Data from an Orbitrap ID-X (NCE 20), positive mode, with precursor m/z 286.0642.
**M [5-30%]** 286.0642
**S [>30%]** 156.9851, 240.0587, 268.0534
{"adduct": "[M+H]+", "formula": "C13H13ClFNO3", "precursor_ion": "C13H14ClFNO3+", "fragments": "268.0534 C13H12ClFNO2+; 240.0587 C12H12ClFNO+; 156.9851 C7H3ClFO+", "neutral_losses": "H2O (water) to 268.0534, CH2O2 (formic acid (or H2O + CO)) to 240.0587", "groups": "carboxylic acid; amide; benzene ring; piperidine; aryl fluoride; aryl chloride", "smiles": "O=C(O)C1CCCN(C(=O)c2cc(Cl)ccc2F)C1"}
